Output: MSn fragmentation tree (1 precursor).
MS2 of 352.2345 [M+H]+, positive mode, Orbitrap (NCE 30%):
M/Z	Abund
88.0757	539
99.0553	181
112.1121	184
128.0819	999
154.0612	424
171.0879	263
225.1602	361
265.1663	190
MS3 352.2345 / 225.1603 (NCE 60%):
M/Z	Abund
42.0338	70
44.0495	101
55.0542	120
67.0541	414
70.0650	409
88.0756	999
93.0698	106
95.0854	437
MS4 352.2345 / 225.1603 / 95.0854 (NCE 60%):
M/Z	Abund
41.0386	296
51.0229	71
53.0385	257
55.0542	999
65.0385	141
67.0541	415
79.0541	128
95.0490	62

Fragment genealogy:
C17H30N5O3+, minus C5H9N3O gives C12H21N2O2+, minus C5H10N2O2 gives C7H11+
Identify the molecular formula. C17H29N5O3. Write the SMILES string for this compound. Cc1noc(CCNC(=O)NCC2(N3CCOCC3)CCCCC2)n1.
